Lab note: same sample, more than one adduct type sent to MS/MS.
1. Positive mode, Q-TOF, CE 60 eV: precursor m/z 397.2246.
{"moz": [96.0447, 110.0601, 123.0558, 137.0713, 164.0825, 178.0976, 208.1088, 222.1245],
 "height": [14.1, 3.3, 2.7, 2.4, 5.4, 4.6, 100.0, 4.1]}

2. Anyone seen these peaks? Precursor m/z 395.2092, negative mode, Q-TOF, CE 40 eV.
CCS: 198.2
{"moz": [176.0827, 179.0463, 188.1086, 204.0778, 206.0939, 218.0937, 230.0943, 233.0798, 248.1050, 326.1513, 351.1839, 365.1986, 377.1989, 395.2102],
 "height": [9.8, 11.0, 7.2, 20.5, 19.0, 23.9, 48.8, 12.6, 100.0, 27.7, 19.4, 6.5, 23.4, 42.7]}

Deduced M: 396.2173 from 397.2246 as [M+H]+; 396.2165 from 395.2092 as [M-H]-.
Best-fit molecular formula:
C22H28N4O3
Can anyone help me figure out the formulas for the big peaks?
from the [M+H]+ precursor, 222.1245 C11H16N3O2+; 208.1088 C10H14N3O2+; 178.0976 C9H12N3O+; 164.0825 C8H10N3O+; 96.0447 C5H6NO+
Resolved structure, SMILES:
Cc1cccc2c1CCN(C(=O)CCc1c(C)nc(N3CCOCC3)[nH]c1=O)C2
